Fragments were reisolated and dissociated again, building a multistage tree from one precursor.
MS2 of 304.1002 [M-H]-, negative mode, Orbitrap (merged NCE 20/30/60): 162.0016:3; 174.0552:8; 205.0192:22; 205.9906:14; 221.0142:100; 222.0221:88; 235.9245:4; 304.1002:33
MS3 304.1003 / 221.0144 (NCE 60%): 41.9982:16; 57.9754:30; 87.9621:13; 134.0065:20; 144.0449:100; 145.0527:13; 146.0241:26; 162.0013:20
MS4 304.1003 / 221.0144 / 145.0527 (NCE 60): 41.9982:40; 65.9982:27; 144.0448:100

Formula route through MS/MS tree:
C16H18NO3S-, minus C6H11 gives C10H7NO3S-, minus CO2S gives C9H7NO-
From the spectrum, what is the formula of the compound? C16H19NO3S. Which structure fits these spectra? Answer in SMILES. Cn1c(=O)c([S+]([O-])C2CCCCC2)c(O)c2ccccc21.
